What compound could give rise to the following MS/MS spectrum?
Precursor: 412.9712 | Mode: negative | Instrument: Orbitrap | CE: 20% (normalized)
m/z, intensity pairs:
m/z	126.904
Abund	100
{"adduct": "[M-H]-", "neutral_mass": "413.9787", "formula": "C16H15IO3S", "smiles": "COc1ccc(CC(=O)O)cc1SCc1ccccc1I"}
